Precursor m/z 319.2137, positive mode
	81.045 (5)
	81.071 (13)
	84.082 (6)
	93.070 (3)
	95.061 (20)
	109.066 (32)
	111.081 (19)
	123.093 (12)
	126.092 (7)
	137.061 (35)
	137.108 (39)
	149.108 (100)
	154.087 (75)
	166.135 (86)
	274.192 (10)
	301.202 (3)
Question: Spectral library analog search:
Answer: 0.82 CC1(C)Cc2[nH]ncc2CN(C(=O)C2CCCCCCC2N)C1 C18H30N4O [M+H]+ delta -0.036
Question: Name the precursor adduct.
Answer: [M+H]+
Question: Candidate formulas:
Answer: C17H26N4O2 (+2.7 ppm), C14H27F5N2 (-9.5 ppm), C22H26N2 (-10.0 ppm); 14 CHNOPSFCl formulas within 10 ppm
Question: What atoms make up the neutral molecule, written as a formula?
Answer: C17H26N4O2
Question: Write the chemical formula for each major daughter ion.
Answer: 166.135 C9H16N3+, 154.087 C8H12NO2+, 149.108 C9H13N2+, 137.108 C8H13N2+, 137.061 C8H9O2+, 111.081 C7H11O+, 109.066 C7H9O+, 95.061 C5H7N2+
Question: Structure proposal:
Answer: CC1(C)Cc2[nH]ncc2CN(C(=O)CCC2(C)CCC(=O)N2)C1
Question: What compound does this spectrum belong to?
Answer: 5-(3-{7,7-dimethyl-1H,4H,5H,6H,7H,8H-pyrazolo[4,3-c]azepin-5-yl}-3-oxopropyl)-5-methylpyrrolidin-2-one
Question: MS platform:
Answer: Bruker timsTOF Pro 2
Question: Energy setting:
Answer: 40 eV
Question: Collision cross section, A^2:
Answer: 168.2
